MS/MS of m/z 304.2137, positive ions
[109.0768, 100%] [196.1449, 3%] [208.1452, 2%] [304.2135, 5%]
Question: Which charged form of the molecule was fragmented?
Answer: [M+H]+
Question: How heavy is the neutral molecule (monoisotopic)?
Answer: 303.2059
Question: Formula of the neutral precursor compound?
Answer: C16H25N5O
Question: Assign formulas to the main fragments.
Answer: 109.0768 C6H9N2+
Question: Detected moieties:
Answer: secondary amine; imidazole; pyrazole
Question: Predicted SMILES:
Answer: CCn1ccnc1C1OCCCC1NCc1cnn(C)c1C
Question: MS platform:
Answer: Bruker timsTOF Pro 2
Question: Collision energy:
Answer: stepped 20/40/60 eV
Question: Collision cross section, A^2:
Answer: 171.0
